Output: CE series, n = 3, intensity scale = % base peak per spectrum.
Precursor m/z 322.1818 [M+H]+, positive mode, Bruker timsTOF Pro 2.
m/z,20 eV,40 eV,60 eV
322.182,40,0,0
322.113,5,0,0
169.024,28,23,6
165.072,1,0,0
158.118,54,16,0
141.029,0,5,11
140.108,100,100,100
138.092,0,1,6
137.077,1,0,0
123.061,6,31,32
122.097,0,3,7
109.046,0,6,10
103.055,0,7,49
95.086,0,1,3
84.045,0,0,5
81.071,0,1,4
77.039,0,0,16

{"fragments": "158.118 C8H16NO2+; 140.108 C8H14NO+; 123.061 C8H8F+; 109.046 C7H6F+; 77.039 C6H5+", "formula": "C18H24FNO3", "smiles": "CC(CC(=O)N1CCCCC1CCC(=O)O)c1cccc(F)c1"}
